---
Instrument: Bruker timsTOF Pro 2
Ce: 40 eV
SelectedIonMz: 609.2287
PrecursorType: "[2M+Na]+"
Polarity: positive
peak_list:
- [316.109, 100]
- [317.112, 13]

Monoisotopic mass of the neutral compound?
293.1198
Candidate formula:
C14H19N3O2S
Peak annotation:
316.109 C14H19N3NaO2S+
